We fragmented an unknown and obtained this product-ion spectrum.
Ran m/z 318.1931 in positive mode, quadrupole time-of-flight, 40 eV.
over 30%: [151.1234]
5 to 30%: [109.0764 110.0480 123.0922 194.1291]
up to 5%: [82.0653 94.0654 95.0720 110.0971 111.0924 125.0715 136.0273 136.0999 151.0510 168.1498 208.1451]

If [M+H]+ is correct, the neutral compound is 318.1931 - 1.0073 = 317.1858 Da.
15 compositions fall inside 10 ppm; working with C16H23N5O2 (+2.0 ppm; RDBE 8).
Breaking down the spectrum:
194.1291 C10H16N3O+, loss of C6H8N2O
151.1234 C9H15N2+, loss of C7H9N3O2
136.0999 C8H12N2+, loss of C8H12N3O2
123.0922 C7H11N2+, loss of C9H13N3O2
111.0924 C6H11N2+, loss of C10H13N3O2
109.0764 C6H9N2+, loss of C10H15N3O2
Substructures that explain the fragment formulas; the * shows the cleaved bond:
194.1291 *C(=O)NC(C)Cc1c(C)nn(C)c1C
151.1234 *C(C)Cc1c(C)nn(C)c1C
123.0922 *Cc1c(C)nn(C)c1C
111.0924 *c1c(C)nn(C)c1C
Structure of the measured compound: 1-(2-methoxypyridin-3-yl)-3-[1-(1,3,5-trimethyl-1H-pyrazol-4-yl)propan-2-yl]urea, C16H23N5O2, C(C)(Cc1c(C)nn(C)c1C)NC(=O)Nc1cccnc1OC.
